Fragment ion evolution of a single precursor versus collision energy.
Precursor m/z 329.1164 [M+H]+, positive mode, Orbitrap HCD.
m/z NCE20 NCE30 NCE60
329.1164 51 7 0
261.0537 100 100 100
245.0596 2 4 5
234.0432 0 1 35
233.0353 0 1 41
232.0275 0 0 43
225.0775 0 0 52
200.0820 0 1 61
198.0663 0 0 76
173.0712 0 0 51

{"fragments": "261.0537 C12H10ClN4O+, 234.0432 C11H9ClN3O+, 233.0353 C11H8ClN3O+, 232.0275 C11H7ClN3O+, 225.0775 C12H9N4O+, 200.0820 C11H10N3O+, 198.0663 C11H8N3O+, 173.0712 C10H9N2O+", "formula": "C17H17ClN4O", "smiles": "c1ccc2c(c1)N(C1CCCC1)c1nc(Cl)ncc1N(C)C2=O"}
